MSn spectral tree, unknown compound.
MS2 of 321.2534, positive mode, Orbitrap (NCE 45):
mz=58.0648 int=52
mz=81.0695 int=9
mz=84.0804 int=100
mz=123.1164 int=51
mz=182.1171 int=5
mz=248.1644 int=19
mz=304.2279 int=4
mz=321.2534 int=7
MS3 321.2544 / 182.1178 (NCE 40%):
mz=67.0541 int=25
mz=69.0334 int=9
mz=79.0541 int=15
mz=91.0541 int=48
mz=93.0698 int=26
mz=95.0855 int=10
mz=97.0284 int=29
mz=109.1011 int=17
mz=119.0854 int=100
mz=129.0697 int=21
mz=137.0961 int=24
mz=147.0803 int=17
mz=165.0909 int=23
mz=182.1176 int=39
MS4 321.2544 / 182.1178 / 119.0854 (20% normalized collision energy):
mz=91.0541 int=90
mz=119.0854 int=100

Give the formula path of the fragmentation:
C19H33N2O2+, minus C9H17N gives C10H16NO2+, minus CH5NO2 gives C9H11+
ADDUCT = [M+H]+
FORMULA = C19H32N2O2
SMILES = CC1(C)CC(NC(=O)C2CC3CCCC(C2)C3=O)CC(C)(C)N1
NAME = 9-oxo-N-(2,2,6,6-tetramethyl-4-piperidinyl)bicyclo[3.3.1]nonane-3-carboxamide
